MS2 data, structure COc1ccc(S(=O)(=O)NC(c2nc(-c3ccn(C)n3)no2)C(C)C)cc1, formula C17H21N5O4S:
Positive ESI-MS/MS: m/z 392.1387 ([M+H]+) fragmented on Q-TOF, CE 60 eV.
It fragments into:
mz,intensity
77.040,100
79.055,8
81.046,2
92.027,62
95.050,8
96.057,7
107.050,72
123.045,44
123.067,37
135.056,11
171.012,12
